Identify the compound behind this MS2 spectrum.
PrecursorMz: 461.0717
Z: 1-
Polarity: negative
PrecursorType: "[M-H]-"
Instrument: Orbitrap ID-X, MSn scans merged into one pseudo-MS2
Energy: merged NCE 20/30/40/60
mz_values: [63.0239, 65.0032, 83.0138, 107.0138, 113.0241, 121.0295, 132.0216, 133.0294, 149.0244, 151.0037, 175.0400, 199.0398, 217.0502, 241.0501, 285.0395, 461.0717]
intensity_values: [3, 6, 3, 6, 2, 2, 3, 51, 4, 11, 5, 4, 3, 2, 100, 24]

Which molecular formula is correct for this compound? C21H18O12
2D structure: O=C(O)C1OC(Oc2cc(-c3cc(=O)c4c(O)cc(O)cc4o3)ccc2O)C(O)C(O)C1O
Identity: Luteolin 3'-o-glucuronide
